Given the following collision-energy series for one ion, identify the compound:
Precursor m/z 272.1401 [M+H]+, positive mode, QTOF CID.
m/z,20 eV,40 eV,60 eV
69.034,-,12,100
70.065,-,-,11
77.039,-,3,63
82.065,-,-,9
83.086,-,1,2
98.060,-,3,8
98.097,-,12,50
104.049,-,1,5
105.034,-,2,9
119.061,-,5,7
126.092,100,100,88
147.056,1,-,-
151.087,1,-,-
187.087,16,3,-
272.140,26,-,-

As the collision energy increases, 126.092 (C7H12NO+) gives way to 69.034 (C4H5O+) as the dominant ion.
1. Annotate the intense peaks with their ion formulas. 187.087 C11H11N2O+; 126.092 C7H12NO+; 98.097 C6H12N+; 77.039 C6H5+; 70.065 C4H8N+; 69.034 C4H5O+
2. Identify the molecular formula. C15H17N3O2
3. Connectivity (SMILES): C1CCC(=O)N1C(CC)c1nnc(-c2ccccc2)o1
